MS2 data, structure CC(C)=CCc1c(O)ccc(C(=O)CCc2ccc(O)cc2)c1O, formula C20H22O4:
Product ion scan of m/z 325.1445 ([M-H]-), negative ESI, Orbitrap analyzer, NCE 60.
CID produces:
below 5%: m/z 119.050 [C8H7O-] 149.024 [C8H5O3-]
5-30%: m/z 93.034 [C6H5O-] 107.050 [C7H7O-] 109.066 [C7H9O-] 121.029 [C7H5O2-] 122.037 [C7H6O2-] 135.045 [C8H7O2-] 150.032 [C8H6O3-] 159.081 [C11H11O-] 161.024 [C9H5O3-] 175.112 [C12H15O-] 176.047 [C10H8O3-] 177.092 [C11H13O2-] 203.071 [C12H11O3-] 219.102 [C13H15O3-]
above 30% of base peak: m/z 136.053 [C8H8O2-] 163.040 [C9H7O3-] 164.048 [C9H8O3-] 175.040 [C10H7O3-]
